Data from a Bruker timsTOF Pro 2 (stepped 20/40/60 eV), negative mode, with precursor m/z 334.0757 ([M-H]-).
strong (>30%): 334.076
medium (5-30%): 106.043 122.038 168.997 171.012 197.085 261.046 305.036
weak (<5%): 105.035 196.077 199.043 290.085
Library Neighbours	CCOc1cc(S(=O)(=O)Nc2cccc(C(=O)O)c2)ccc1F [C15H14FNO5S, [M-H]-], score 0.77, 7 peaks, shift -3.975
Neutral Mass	335.0827
Formula	C16H17NO5S
Fragments	261.046 C13H11NO3S-, 171.012 C7H7O3S-, 168.997 C7H5O3S-
Smiles	c1(NS(=O)(=O)c2ccc(OCC)c(C)c2)cccc(C(=O)O)c1
